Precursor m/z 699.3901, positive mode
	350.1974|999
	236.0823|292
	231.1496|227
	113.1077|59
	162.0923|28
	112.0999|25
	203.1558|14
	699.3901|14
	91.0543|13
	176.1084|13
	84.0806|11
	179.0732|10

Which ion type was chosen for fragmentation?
[2M+H]+
Molecular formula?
C20H23N5O
Which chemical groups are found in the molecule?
amide; tertiary amine; benzene ring; piperazine
SMILES:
CC1CN(C)CCN1C(=O)c1ccc(Cn2nnc3ccccc32)cc1
MS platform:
Bruker timsTOF Pro 2
Which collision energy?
20/40/60 eV combined
Collision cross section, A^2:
264.2
